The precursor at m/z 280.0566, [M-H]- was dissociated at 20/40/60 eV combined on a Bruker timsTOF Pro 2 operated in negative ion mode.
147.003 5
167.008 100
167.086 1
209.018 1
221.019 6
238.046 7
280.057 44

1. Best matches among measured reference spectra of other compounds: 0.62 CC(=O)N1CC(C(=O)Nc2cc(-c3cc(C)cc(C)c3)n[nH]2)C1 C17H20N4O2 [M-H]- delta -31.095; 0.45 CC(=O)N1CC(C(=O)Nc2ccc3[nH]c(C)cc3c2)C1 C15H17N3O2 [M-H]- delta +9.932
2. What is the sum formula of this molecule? C12H12FN3O2S
3. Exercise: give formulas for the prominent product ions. 238.046 C10H9FN3OS-; 221.019 C10H6FN2OS-; 167.008 C7H4FN2S-
4. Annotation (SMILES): CC(=O)NCCC(=O)Nc1nc2ccc(F)cc2s1
